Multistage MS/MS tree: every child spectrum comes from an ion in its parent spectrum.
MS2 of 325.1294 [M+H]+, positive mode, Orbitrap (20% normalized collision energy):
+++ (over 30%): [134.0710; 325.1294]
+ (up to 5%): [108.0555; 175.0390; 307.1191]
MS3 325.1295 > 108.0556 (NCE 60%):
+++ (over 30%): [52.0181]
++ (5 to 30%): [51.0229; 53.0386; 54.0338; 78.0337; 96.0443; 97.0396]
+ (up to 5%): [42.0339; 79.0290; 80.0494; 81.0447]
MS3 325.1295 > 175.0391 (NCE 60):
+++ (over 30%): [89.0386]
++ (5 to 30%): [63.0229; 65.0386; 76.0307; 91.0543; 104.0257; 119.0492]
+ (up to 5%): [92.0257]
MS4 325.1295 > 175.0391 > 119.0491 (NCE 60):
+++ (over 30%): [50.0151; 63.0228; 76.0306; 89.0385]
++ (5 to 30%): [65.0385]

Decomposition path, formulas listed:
C17H17N4O3+ -(C12H11NO3)-> C5H6N3+
C17H17N4O3+ -(C7H10N4)-> C10H7O3+ -(C2O2)-> C8H7O+
Formula	C17H16N4O3
Smiles	COc1cccc2cc(C(=O)NC3CN(c4cnccn4)C3)oc12
Name	7-methoxy-N-[1-(pyrazin-2-yl)azetidin-3-yl]-1-benzofuran-2-carboxamide
